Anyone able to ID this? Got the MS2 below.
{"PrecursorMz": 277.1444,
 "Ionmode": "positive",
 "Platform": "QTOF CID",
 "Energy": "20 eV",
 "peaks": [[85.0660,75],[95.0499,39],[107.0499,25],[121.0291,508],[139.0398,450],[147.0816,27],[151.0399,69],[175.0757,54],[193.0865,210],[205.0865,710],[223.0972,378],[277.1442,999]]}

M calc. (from [M+H]+): 277.1444 - 1.0073 = 276.1371 Da
Note: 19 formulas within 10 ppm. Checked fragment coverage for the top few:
C9H20N6O2S +1.0 ppm, 80%
C16H20O4 +3.5 ppm, 100%
C14H22F2OS +4.3 ppm, 77%
C11H21ClN4O2 +6.6 ppm, 78%
C7H19F3N6S +9.9 ppm, 84%
In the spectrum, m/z 193.0865 is attributed to C11H13O3+ from C16H20O4, which C7H19F3N6S cannot reproduce.
Most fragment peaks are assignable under C16H20O4, so it is kept (+3.5 ppm, RDBE 7).
Explained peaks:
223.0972 C12H15O4+, loss of C4H6
205.0865 C12H13O3+, loss of C4H8O
193.0865 C11H13O3+, loss of C5H8O
139.0398 C7H7O3+, loss of C9H14O
121.0291 C7H5O2+, loss of C9H16O2
Cleavage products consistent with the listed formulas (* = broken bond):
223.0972 *OC(=O)c1ccc(OC2CCOCC2)cc1
205.0865 *C(=O)c1ccc(OC2CCOCC2)cc1
193.0865 *Oc1ccc(C(=O)OCC2CC2)cc1
139.0398 *OC(=O)c1ccc(O*)cc1
Top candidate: cyclopropylmethyl 4-(oxan-4-yloxy)benzoate, C16H20O4, SMILES O=C(OCC1CC1)c1ccc(OC2CCOCC2)cc1
